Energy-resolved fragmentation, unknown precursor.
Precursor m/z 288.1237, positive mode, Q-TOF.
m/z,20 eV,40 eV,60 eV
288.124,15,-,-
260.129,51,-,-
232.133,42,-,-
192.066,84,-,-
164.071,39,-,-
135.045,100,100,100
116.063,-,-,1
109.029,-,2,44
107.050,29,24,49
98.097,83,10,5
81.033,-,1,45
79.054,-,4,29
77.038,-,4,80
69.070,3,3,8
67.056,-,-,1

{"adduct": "[M+H-NH3]+", "fragments": "260.129 C15H18NO3+; 232.133 C14H18NO2+; 192.066 C10H10NO3+; 164.071 C9H10NO2+; 135.045 C8H7O2+; 109.029 C6H5O2+; 107.050 C7H7O+; 98.097 C6H12N+", "formula": "C16H20N2O4", "smiles": "NC(=O)CN(C(=O)C1COc2ccccc2O1)C1CCCC1"}
